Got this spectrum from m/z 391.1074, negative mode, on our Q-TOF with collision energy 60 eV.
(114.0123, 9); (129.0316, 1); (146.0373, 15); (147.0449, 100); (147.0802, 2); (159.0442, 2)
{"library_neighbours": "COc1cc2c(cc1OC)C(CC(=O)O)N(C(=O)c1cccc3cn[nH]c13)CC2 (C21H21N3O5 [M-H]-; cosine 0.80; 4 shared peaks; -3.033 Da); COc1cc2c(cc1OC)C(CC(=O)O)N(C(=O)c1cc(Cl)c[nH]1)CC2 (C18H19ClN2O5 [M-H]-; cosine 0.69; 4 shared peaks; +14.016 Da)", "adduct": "[M-H]-", "formula": "C19H21ClN2O5", "fragments": "147.0449 C9H7O2-, 114.0123 C5H5ClN-", "smiles": "N1(C(=O)c2cc(Cl)cn2C)CCc2cc(OC)c(OC)cc2C1CC(=O)O"}
